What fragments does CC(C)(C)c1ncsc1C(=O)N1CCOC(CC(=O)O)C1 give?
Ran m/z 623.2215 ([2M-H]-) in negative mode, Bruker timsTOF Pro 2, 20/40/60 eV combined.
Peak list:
86.0250(23)
113.0426(132)
140.0536(346)
184.0428(164)
311.1069(999)
Collision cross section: 238.5
